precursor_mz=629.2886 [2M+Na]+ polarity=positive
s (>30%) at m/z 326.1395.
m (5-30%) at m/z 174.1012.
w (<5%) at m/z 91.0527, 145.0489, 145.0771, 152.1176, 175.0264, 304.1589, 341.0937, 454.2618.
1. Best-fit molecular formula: C15H18FN5O
2. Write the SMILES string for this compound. Cn1ccnc1C1CCN(C(=O)NCc2ncccc2F)C1
3. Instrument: Bruker timsTOF Pro 2
4. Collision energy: 40 eV
5. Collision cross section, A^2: 232.6
